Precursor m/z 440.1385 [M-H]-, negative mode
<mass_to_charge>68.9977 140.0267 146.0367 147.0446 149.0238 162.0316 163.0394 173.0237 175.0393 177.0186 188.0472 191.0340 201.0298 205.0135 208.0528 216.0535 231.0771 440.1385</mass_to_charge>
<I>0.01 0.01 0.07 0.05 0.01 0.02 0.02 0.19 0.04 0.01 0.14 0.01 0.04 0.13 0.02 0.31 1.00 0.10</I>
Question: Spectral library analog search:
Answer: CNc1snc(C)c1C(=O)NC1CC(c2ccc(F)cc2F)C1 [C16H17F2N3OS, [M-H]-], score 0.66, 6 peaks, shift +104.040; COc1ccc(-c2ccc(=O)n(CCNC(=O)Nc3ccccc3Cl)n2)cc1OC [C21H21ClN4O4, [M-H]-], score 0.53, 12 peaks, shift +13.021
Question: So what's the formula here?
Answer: C23H24ClN3O4
Question: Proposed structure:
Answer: COc1ccc(-c2ccc(=O)n(CCCC(=O)Nc3cccc(Cl)c3C)n2)cc1OC
Question: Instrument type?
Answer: Orbitrap ID-X
Question: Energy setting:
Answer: merged NCE 20/30/60
